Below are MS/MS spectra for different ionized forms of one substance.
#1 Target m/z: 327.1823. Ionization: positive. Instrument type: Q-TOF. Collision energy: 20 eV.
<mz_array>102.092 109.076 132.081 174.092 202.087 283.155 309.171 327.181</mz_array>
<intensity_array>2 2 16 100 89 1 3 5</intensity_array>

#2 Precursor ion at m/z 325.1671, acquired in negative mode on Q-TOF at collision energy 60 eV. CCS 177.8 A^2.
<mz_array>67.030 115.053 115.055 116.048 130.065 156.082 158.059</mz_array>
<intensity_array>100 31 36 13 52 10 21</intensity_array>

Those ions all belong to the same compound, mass 326.1750 from 327.1823 as [M+H]+, 326.1744 from 325.1671 as [M-H]-.
1. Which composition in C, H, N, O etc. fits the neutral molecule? C18H22N4O2
2. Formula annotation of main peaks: from the [M-H]- precursor, 156.082 C11H10N-; 130.065 C9H8N-; 115.055 C9H7-; 115.053 C4H7N2O2-; 67.030 C3H3N2-
3. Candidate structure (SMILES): CC(=O)N1Cc2ccccc2CC1C(=O)NCCCn1cccn1
4. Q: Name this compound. (3S)-2-acetyl-N-[3-(1H-pyrazol-1-yl)propyl]-1,2,3,4-tetrahydroisoquinoline-3-carboxamide
